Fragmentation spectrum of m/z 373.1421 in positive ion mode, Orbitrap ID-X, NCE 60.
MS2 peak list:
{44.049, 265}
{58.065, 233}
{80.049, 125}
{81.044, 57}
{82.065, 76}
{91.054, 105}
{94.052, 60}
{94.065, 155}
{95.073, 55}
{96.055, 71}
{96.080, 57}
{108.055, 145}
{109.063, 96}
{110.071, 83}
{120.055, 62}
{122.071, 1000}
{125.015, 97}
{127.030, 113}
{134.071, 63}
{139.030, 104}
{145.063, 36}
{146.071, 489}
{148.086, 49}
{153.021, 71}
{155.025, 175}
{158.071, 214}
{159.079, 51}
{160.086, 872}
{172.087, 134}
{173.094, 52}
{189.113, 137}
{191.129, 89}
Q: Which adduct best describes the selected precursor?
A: [M+H]+
Q: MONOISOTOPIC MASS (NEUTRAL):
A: 372.1353
Q: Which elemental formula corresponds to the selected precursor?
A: C19H22ClN4O2+
Q: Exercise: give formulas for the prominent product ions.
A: 160.086 C9H10N3+; 146.071 C8H8N3+; 122.071 C6H8N3+; 58.065 C3H8N+; 44.049 C2H6N+
Q: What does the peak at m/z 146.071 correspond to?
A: C8H8N3+
Q: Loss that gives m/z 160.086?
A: C10H12ClNO2
Q: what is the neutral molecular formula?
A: C19H21ClN4O2
Q: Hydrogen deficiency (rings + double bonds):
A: 11
Q: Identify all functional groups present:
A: amide; aniline nitrogen; benzene ring; pyrrolidine; pyrimidine; aryl chloride
Q: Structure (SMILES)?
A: Cc1cc(OCC(=O)N2CC3CN(c4ncccn4)CC3C2)ccc1Cl
